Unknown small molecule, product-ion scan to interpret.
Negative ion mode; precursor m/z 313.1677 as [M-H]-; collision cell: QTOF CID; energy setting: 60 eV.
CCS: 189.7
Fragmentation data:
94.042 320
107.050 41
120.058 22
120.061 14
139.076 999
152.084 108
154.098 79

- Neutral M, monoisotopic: 314.1743
- Ion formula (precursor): C17H21N4O2-
- Assign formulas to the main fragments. 154.098 C7H12N3O-; 152.084 C7H10N3O-; 94.042 C4H4N3-
- Which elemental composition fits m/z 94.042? C4H4N3-
- Which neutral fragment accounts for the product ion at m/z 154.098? C10H9NO
- What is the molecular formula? C17H22N4O2
- IHD? 9
- Notes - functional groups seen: methoxy; urea; benzene ring; pyrazole
- Structural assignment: C1(NC(=O)Nc2cc(CCOC)nn2C)Cc2ccccc2C1
